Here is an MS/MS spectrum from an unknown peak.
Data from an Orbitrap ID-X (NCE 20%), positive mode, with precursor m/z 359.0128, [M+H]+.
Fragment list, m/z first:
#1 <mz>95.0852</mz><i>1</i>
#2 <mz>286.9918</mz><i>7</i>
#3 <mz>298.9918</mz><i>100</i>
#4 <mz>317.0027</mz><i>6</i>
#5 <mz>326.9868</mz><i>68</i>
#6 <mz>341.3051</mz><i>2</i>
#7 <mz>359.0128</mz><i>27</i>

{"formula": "C14H9F3N2O2S2", "smiles": "COC(=O)c1cc(C(F)(F)F)nc(SCc2cccs2)c1C#N", "name": "methyl 3-cyano-2-[(2-thienylmethyl)sulfanyl]-6-(trifluoromethyl)isonicotinate"}
